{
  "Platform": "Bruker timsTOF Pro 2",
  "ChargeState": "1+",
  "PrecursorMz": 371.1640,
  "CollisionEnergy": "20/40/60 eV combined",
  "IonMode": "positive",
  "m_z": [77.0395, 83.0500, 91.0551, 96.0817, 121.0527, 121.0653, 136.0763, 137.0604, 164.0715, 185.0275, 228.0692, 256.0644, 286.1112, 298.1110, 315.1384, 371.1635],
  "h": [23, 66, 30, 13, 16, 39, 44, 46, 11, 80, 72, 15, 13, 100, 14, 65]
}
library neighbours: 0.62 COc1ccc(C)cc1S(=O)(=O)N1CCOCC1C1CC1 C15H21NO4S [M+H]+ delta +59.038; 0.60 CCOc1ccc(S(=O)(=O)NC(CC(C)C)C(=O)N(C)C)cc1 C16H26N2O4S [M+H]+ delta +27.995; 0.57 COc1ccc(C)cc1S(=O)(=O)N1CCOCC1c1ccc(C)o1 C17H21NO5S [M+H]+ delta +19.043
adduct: [M+H]+
formula: C17H26N2O5S
diagnostic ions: 91.0551 = benzyl/tropylium, 77.0395 = phenyl
rdbe: 6
name: N-[(2-methoxy-5-{methyl[(oxolan-3-yl)methyl]sulfamoyl}phenyl)methyl]propanamide
smiles: CCC(=O)NCc1cc(S(=O)(=O)N(C)CC2CCOC2)ccc1OC
